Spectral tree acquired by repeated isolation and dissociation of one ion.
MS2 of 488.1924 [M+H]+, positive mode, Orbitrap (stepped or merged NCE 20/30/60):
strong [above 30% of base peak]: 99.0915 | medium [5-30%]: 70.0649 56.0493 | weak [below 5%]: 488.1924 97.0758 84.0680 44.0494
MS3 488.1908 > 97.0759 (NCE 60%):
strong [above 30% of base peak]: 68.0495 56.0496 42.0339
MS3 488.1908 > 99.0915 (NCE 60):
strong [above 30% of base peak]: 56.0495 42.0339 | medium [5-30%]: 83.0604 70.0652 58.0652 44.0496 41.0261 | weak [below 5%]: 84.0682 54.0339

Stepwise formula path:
C24H25F3N5O3+ -(C19H16F3N3O3)-> C5H9N2+
C24H25F3N5O3+ -(C19H14F3N3O3)-> C5H11N2+
Which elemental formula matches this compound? C24H24F3N5O3
Identify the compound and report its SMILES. Cc1cc(-c2nc(CN3CCNCC3)no2)cc2c1C(=O)N(Cc1ccc(OC(F)(F)F)cc1)C2
